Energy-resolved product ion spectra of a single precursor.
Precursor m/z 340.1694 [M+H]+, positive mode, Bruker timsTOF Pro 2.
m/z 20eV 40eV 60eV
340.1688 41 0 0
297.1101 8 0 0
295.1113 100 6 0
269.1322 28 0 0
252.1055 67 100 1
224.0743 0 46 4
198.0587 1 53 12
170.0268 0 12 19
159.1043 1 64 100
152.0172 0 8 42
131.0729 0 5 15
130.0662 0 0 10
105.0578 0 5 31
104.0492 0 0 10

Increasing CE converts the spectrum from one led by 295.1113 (C14H19N2O3S+) to one led by 159.1043 (C11H13N+).
Fragments: 295.1113 C14H19N2O3S+, 269.1322 C13H21N2O2S+, 252.1055 C13H18NO2S+, 224.0743 C11H14NO2S+, 198.0587 C9H12NO2S+, 170.0268 C7H8NO2S+, 159.1043 C11H13N+, 152.0172 C7H6NOS+
Formula: C16H25N3O3S
Smiles: CCNC(=O)NC1CCN(c2ccc(S(=O)(=O)CC)cc2)CC1
